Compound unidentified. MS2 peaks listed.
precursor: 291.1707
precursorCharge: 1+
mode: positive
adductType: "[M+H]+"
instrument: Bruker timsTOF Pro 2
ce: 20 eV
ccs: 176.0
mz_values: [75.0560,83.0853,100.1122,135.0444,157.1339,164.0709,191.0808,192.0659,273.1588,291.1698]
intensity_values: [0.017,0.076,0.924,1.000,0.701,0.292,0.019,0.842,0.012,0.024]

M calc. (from [M+H]+): 291.1707 - 1.0073 = 290.1634 Da
Mass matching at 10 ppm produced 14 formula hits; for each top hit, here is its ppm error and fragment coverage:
C16H22N2O3 +1.3 ppm, 97%
C14H24F2N2S +2.1 ppm, 45%
C11H23ClN6O +4.3 ppm, 43%
C10H23N6O2P +4.9 ppm, 43%
The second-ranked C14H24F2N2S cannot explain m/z 135.0444, whereas C16H22N2O3 assigns it as C8H7O2+.
Formula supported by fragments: C16H22N2O3, +1.3 ppm, RDBE 7.
Annotated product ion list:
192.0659 C10H10NO3+, loss of C6H13N
164.0709 C9H10NO2+, loss of C7H13NO
157.1339 C8H17N2O+, loss of C8H6O2
135.0444 C8H7O2+, loss of C8H16N2O
100.1122 C6H14N+, loss of C10H9NO3
Fragment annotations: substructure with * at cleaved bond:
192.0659 *C(=O)CNC(=O)c1cc(C)ccc1O
164.0709 *CNC(=O)c1cc(C)ccc1O
157.1339 *NCC(=O)NC1CCCCC1
135.0444 *C(=O)c1cc(C)ccc1O
The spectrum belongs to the C16H22N2O3 compound Cc1ccc(O)c(C(=O)NCC(=O)NC2CCCCC2)c1.
